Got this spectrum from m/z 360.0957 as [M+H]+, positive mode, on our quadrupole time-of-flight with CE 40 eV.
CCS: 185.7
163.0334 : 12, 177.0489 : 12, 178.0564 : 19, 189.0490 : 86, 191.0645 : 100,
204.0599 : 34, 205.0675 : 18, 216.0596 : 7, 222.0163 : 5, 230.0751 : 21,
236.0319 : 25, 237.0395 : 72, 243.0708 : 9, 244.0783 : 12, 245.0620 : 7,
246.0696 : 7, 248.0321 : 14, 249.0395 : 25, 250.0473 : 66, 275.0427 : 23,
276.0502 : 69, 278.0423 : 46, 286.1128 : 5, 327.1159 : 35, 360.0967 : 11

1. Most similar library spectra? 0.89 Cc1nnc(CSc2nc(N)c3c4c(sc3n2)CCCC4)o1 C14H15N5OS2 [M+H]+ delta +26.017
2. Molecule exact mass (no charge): 359.0875
3. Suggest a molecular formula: C16H17N5OS2
4. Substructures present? thioether, thiophene, pyrimidine
5. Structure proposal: Nc1nc(SCc2nnc(C3CC3)o2)nc2sc3c(c12)CCCC3
